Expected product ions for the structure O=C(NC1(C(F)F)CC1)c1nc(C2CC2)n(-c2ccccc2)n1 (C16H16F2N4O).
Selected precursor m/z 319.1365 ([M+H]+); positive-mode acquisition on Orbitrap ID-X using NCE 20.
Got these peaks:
mass/charge:
230.092 279.124 299.130 301.125 319.136
height:
100 15 19 2 93
